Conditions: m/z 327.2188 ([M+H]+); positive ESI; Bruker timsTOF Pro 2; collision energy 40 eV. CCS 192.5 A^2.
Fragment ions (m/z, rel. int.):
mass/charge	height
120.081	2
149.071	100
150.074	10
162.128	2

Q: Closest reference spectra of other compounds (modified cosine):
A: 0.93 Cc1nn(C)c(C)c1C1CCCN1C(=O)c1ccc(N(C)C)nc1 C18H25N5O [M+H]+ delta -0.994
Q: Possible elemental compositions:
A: C16H27FN4O2 (-0.9 ppm), C19H26N4O (+2.6 ppm), C11H30N6O3S (+4.6 ppm), C13H31ClN4O3 (+9.4 ppm); 20 CHNOPSFCl formulas within 10 ppm
Q: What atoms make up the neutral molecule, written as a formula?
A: C19H26N4O
Q: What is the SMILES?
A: CC(C)c1ccc(C(N)CNC(=O)c2n[nH]c3c2CCCC3)cc1
Q: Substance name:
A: N-{2-amino-2-[4-(propan-2-yl)phenyl]ethyl}-4,5,6,7-tetrahydro-1H-indazole-3-carboxamide
